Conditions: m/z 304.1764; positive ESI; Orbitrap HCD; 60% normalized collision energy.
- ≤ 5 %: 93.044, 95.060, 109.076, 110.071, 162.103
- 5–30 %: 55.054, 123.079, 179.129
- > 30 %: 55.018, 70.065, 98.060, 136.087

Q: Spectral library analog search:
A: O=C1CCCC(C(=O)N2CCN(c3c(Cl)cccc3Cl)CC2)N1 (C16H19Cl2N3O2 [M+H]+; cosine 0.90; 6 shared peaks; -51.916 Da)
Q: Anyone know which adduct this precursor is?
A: [M+H]+
Q: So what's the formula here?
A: C15H21N5O2
Q: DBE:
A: 8
Q: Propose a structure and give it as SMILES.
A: Cc1nccc(N2CCN(C(=O)C3CCCC(=O)N3)CC2)n1
